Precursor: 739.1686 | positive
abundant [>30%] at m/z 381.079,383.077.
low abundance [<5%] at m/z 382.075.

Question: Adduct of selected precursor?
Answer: [2M+Na]+
Question: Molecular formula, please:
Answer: C19H16ClFN2O2
Question: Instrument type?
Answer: Bruker timsTOF Pro 2
Question: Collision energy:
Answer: 40 eV
Question: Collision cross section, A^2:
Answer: 258.5
